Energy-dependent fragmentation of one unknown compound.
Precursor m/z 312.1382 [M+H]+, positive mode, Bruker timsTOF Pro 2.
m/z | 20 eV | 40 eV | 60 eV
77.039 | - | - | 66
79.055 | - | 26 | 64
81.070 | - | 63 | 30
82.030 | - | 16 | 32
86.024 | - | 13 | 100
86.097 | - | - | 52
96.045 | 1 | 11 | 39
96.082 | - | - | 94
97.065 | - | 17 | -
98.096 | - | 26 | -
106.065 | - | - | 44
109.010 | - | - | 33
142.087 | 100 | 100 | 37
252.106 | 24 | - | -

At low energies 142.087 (C7H12NO2+) dominates the spectrum; 86.024 (C3H4NO2+) does so at high energies.
FRAGMENTS	252.106 C13H18NO2S+; 142.087 C7H12NO2+; 109.010 C6H5S+; 106.065 C7H8N+; 98.096 C6H12N+; 97.065 C6H9O+; 96.082 C6H10N+; 96.045 C5H6NO+
FORMULA	C14H21N3O3S
SMILES	CCC1CN(C(=O)CC(NC(N)=O)c2cccs2)CC1O
